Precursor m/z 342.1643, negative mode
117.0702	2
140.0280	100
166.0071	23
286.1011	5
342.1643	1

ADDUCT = [M-H]-
FORMULA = C19H25N3OS
FRAGMENTS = 286.1011 C15H16N3OS-
GROUPS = amide, thioether, benzene ring, pyrazole
SMILES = CCC(C(=O)Nc1c2c(nn1C(C)(C)C)CSC2)c1ccccc1
INSTRUMENT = Orbitrap ID-X
COLLISION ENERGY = 60% (normalized)
